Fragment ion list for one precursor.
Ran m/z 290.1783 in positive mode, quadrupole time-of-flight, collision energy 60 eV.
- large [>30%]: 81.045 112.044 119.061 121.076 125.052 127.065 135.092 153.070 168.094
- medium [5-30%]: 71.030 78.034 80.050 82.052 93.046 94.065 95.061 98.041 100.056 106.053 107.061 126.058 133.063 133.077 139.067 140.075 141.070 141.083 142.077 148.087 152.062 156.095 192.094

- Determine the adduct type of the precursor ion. [M+H]+
- Empirical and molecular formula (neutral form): C15H20FN5
- Identify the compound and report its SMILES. CCc1ncnc(N(C)CC2CCc3nccn3C2)c1F
